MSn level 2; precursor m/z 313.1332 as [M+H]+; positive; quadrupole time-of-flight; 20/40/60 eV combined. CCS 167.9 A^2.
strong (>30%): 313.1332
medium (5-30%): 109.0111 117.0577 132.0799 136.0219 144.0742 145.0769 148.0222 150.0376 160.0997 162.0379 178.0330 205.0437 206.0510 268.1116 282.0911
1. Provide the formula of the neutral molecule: C13H20N4O3S
2. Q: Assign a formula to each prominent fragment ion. 282.0911 C12H16N3O3S+, 268.1116 C12H18N3O2S+, 206.0510 C10H10N2OS+, 178.0330 C9H8NOS+, 150.0376 C8H8NS+
3. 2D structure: CNS(=O)(=O)c1ccccc1N1CCN(CC(N)=O)CC1
